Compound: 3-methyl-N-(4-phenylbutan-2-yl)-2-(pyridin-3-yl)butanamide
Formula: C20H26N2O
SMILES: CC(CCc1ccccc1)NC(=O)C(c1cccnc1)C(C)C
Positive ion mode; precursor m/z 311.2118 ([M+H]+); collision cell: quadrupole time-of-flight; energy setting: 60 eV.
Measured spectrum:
135.056:2[C7H7N2O+] 134.097:4[C9H12N+] 120.081:100[C8H10N+] 120.045:33[C7H6NO+] 118.066:6[C8H8N+] 93.058:30[C6H7N+] 92.050:15[C6H6N+] 91.055:11[C7H7+]
